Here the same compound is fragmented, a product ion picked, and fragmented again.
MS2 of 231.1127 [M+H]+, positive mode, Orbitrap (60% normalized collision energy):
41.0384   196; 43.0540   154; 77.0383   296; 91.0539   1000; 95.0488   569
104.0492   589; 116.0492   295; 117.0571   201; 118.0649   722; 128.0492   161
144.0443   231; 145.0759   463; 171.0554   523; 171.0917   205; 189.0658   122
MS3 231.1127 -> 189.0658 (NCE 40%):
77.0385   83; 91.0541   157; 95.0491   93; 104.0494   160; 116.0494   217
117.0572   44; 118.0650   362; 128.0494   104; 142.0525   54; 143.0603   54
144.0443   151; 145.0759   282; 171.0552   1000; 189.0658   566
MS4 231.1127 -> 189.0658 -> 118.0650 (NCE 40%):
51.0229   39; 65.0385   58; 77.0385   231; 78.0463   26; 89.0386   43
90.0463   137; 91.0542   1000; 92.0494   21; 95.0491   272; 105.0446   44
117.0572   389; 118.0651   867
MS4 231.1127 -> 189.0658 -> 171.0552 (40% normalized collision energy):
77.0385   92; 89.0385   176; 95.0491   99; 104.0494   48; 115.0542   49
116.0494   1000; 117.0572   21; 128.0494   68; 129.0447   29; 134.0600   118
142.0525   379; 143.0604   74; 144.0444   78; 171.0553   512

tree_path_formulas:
C13H15N2O2+ -(C3H6)-> C10H9N2O2+ -(H2O)-> C10H7N2O+
{"formula": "C13H14N2O2", "smiles": "CC(C)c1c(C(=O)O)cnn1-c1ccccc1", "name": "5-isopropyl-1-phenyl-1H-pyrazole-4-carboxylic acid"}
